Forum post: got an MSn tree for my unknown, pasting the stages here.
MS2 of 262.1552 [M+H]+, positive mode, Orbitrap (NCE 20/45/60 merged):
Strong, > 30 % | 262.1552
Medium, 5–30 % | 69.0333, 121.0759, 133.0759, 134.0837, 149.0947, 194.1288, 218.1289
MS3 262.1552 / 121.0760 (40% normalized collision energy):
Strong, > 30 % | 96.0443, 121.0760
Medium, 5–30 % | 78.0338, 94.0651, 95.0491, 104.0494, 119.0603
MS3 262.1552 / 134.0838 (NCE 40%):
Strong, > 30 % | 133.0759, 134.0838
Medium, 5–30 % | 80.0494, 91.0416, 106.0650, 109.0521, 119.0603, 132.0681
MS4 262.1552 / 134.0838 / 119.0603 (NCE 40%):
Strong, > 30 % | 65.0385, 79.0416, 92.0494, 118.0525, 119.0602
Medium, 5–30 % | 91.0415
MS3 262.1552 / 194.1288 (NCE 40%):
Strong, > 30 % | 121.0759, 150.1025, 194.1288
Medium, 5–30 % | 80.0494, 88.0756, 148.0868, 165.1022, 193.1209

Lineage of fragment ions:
C14H20N3O2+, minus C7H11NO2 gives C7H9N2+
C14H20N3O2+, minus C6H10NO2 gives C8H10N2+, minus CH3 gives C7H7N2+
C14H20N3O2+, minus C4H4O gives C10H16N3O+
Formula: C14H19N3O2
Smiles: O=C(NCc1ccnc(N2CCOCC2)c1)C1CC1
